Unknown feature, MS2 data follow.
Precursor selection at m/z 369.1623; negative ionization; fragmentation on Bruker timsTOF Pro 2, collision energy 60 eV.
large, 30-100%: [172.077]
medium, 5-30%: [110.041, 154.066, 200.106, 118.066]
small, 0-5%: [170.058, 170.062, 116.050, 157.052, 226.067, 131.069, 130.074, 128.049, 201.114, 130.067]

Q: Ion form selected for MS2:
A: [M-H]-
Q: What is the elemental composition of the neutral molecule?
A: C21H23FN2O3
Q: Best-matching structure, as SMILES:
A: COC(=O)C1CCN(C(C(=O)Nc2ccc(F)cc2)c2ccccc2)CC1
